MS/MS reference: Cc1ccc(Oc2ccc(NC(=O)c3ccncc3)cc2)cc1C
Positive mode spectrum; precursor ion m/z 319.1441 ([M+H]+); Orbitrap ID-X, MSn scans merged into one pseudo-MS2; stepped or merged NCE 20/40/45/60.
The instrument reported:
319.1439 (100%) <C20H19N2O2+>; 79.0413 (63%) <C5H5N+>; 213.1148 (31%) <C14H15NO+>; 106.0285 (29%) <C6H4NO+>; 78.0336 (27%) <C5H4N+>; 51.0228 (24%); 108.0442 (17%) <C6H6NO+>; 96.0441 (10%); 80.0492 (8%) <C5H6N+>; 121.0646 (7%) <C8H9O+>; 291.1492 (5%) <C19H19N2O+>; 111.0311 (4%); 170.0964 (3%) <C12H12N+>; 50.0150 (3%); 53.0384 (2%); 170.0836 (2%) <C11H10N2+>; 199.0865 (2%) <C12H11N2O+>; 107.0364 (2%) <C6H5NO+>
